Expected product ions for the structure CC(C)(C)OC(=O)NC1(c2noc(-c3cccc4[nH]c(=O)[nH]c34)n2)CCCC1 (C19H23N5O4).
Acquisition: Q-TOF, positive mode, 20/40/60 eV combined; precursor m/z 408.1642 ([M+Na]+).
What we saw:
408.1644:43[C19H23N5NaO4+] 352.1013:55[C15H15N5NaO4+] 308.1117:100[C14H15N5NaO2+] 225.0398:15[C11H5N4O2+] 84.0805:15[C5H10N+]
Collision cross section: 193.3
